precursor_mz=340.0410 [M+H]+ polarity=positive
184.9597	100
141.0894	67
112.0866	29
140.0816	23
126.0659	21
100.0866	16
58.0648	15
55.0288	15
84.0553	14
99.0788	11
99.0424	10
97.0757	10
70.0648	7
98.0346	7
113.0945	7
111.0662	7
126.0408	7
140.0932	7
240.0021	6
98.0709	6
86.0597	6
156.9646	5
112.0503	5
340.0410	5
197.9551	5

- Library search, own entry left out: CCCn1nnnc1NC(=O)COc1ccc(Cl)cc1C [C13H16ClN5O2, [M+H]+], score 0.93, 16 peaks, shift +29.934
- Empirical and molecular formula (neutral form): C12H14BrN5O2
- Which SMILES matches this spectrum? CCCn1nnnc1NC(=O)COc1ccc(Br)cc1
- Which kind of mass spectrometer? Orbitrap ID-X
- Energy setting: 30% (normalized)
